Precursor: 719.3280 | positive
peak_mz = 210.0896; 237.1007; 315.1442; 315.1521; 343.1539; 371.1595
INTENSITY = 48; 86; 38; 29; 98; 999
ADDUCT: [2M+Na]+
NEUTRAL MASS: 348.1699
FORMULA: C19H20N6O
PRECURSOR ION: C38H40N12NaO2+
GROUPS: amide, benzene ring, pyridine
SMILES: c1(C2(NC(=O)c3ccccc3)CCCC2)nnn(Cc2ccncc2)n1
INSTRUMENT: Bruker timsTOF Pro 2
COLLISION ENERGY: stepped 20/40/60 eV
CCS: 266.9
